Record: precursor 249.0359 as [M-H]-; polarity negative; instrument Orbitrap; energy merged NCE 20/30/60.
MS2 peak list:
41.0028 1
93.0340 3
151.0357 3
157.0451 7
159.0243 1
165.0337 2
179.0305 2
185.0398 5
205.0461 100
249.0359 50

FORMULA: C13H8F2O3
CLASS: Benzenoids > Benzene and substituted derivatives > Biphenyls and derivatives
SMILES: O=C(O)c1cc(-c2ccc(F)cc2F)ccc1O
NAME: diflunisal
